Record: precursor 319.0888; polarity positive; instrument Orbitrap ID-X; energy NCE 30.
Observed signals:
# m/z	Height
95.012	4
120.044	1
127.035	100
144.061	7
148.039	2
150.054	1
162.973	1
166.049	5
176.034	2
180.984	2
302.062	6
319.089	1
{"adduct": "[M+H]+", "precursor_ion": "C16H13F2N2O3+", "neutral_losses": "H3N (ammonia) to 302.062", "formula": "C16H12F2N2O3", "rdbe": "11", "smiles": "O=C(Cc1cc(-c2ccco2)on1)NCc1c(F)cccc1F"}
